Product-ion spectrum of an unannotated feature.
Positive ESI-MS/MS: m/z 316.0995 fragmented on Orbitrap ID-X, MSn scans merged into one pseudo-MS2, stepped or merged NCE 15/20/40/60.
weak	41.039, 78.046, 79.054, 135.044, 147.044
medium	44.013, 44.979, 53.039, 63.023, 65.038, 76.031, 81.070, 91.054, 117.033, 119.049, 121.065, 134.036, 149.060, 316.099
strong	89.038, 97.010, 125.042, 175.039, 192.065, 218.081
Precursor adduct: [M+H]+
So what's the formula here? C17H17NO3S
Give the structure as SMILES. COc1cccc2cc(C(=O)NC(C)Cc3cccs3)oc12
